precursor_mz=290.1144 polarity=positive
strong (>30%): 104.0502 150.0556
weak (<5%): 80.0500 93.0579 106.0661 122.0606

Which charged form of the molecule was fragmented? [M+H]+. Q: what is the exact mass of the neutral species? 289.1063. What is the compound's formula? C14H15N3O4. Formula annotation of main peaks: 150.0556 C8H8NO2+, 106.0661 C7H8N+, 104.0502 C7H6N+. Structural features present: carboxylic acid; amide; pyridine. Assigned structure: Cc1noc(C)c1C(=O)NC(Cc1ccncc1)C(=O)O. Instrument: Bruker timsTOF Pro 2. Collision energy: 40 eV. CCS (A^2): 169.6.
